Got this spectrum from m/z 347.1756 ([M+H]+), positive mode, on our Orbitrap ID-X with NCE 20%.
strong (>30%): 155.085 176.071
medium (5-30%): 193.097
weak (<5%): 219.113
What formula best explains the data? C22H22N2O2. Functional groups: amide; benzene ring. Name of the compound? PLpro inhibitor. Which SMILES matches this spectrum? CC(=O)Nc1ccc(C)c(C(=O)NC(C)c2cccc3ccccc23)c1.
